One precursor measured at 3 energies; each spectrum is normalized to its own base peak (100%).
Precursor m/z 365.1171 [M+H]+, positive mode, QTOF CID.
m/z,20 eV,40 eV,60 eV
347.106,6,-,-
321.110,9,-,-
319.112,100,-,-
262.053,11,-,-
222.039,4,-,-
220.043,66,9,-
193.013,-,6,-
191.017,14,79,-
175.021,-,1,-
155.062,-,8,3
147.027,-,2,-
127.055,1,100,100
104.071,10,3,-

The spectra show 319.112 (C16H19N2O3S+) as the strongest signal at low energy, with 127.055 (C10H7+) taking its place at high energy.
- What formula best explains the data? C17H20N2O5S
- What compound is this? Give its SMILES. c1ccc2cc(S(=O)(=O)NCCC(=O)NC(C)(C)C(=O)O)ccc2c1
- Proper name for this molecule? 2-methyl-2-[3-(naphthalene-2-sulfonamido)propanamido]propanoic acid
